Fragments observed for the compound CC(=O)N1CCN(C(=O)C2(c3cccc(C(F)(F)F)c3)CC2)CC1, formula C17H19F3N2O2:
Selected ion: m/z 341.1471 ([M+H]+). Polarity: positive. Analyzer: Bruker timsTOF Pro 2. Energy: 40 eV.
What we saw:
   peak_mz  Abundance
=====================
  116.0627         10
  145.0455          7
  164.0439          4
  165.0516         95
  167.0674          3
  183.0423          4
  185.0577        100
